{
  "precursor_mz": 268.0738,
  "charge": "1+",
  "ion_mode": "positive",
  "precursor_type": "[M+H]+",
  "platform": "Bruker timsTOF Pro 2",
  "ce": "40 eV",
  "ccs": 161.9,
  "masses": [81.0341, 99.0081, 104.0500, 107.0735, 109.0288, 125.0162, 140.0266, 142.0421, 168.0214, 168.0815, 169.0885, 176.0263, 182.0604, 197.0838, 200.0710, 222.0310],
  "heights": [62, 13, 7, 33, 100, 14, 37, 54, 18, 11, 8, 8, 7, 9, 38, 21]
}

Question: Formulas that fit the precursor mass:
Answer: C13H14ClNO3 (+1.1 ppm), C8H15Cl2N5O (+4.3 ppm), C7H15ClN5O2P (+5.0 ppm), C7H14F4NO3P (+6.7 ppm), C6H11ClFN7O2 (+6.9 ppm); 27 CHNOPSFCl formulas within 10 ppm
Question: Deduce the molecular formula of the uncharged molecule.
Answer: C13H14ClNO3
Question: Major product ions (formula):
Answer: 222.0310 C11H9ClNO2+, 200.0710 C12H10NO2+, 168.0214 C8H7ClNO+, 142.0421 C7H9ClN+, 140.0266 C7H7ClN+, 109.0288 C6H5O2+, 107.0735 C7H9N+, 81.0341 C5H5O+
Question: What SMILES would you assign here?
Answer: Cc1ccc(NC(=O)C2(C(=O)O)CC2C)cc1Cl
